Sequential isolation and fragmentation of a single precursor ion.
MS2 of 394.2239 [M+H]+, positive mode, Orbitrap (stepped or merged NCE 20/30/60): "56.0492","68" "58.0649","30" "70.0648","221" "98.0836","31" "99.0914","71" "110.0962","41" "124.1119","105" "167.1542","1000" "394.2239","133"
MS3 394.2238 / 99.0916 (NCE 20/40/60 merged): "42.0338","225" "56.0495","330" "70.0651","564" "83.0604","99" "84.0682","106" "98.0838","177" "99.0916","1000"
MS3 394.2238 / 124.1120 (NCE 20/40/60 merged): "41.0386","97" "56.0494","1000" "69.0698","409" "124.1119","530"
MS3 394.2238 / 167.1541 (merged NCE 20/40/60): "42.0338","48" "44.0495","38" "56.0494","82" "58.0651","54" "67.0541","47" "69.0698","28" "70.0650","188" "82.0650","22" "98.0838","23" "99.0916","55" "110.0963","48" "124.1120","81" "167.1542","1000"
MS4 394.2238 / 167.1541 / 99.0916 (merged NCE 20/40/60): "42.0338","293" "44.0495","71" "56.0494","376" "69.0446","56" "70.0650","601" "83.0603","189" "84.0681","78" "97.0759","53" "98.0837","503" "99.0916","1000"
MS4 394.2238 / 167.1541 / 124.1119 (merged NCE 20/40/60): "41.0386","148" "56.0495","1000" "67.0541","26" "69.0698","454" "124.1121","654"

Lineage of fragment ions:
C22H28N5O2+, minus C17H17N3O2 gives C5H11N2+
C22H28N5O2+, minus C14H14N4O2 gives C8H14N+
C22H28N5O2+, minus C12H9N3O2 gives C10H19N2+, minus C5H8 gives C5H11N2+
C22H28N5O2+, minus C12H9N3O2 gives C10H19N2+, minus C2H5N gives C8H14N+
Formula	C22H27N5O2
Smiles	c1(C)onc(-c2ccccc2)c1-c1nnc(CN2CCN(C3CCCC3)CC2)o1
